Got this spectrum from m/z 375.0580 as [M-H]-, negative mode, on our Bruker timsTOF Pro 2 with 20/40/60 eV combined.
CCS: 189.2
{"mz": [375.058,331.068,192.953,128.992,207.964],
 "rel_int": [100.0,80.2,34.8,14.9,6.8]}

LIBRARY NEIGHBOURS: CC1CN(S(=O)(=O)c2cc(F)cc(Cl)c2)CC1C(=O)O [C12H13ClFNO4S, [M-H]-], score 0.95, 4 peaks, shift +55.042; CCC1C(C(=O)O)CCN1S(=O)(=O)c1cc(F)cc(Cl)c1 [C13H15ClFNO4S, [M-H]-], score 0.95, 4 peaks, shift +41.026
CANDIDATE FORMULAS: C15H18ClFN2O4S (-1.9 ppm), C11H19F2N2O6PS (-4.5 ppm), C21H10F6 (-9.0 ppm), C14H12F4N4O2S (+9.5 ppm); 175 CHNOPSFCl formulas within 10 ppm
FORMULA: C15H18ClFN2O4S
FRAGMENTS: 331.068 C14H17ClFN2O2S-, 192.953 C6H3ClFO2S-, 128.992 C6H3ClF-
SMILES: O=C(O)C(C1CC1)N1CCN(S(=O)(=O)c2ccc(F)c(Cl)c2)CC1
